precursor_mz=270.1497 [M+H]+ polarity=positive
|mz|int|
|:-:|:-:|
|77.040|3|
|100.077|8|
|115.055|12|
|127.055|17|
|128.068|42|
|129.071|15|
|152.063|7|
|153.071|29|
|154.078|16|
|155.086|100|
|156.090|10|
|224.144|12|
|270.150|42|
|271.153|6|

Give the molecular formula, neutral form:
C17H19NO2
Major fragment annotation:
155.086 C12H11+, 153.071 C12H9+, 127.055 C10H7+
Inferred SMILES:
C1CCN(CCc2ccc3ccccc3c2)C1C(=O)O
Proposed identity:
(2S)-1-[2-(naphthalen-2-yl)ethyl]pyrrolidine-2-carboxylic acid
Instrument:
Bruker timsTOF Pro 2
Energy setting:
stepped 20/40/60 eV
